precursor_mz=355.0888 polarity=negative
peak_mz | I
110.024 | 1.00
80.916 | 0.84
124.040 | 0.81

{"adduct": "[M+Cl]-", "formula": "C16H20N2O3S", "fragments": "110.024 C5H4NO2-", "smiles": "Cc1cc(C)c(NC(=O)CN2C(=O)CSC(C)C2=O)c(C)c1", "instrument": "Orbitrap ID-X", "collision_energy": "60% (normalized)"}
